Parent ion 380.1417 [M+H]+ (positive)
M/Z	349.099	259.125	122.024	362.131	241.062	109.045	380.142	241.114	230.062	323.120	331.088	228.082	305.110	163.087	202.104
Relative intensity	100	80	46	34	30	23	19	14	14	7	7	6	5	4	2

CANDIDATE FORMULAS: C21H18FN3O3 (+3.2 ppm), C13H29Cl2FN3O2P (-3.8 ppm), C10H24ClF2N7O2S (-6.5 ppm), C13H25F4N3OS2 (-8.2 ppm), C17H21N3O7 (-9.3 ppm); 113 CHNOPSFCl formulas within 10 ppm
FORMULA: C21H18FN3O3
PRECURSOR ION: C21H19FN3O3+
FRAGMENTS: 362.131 C21H17FN3O2+, 349.099 C20H14FN2O3+, 241.062 C13H9N2O3+, 122.024 C6H4NO2+, 109.045 C7H6F+
GROUPS: amide, benzene ring, pyridine, aryl fluoride
SMILES: Fc1ccccc1COc1ncccc1C(=O)Nc1cccc(C(=O)NC)c1
INSTRUMENT: Bruker timsTOF Pro 2
COLLISION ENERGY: 20 eV
CCS: 194.2
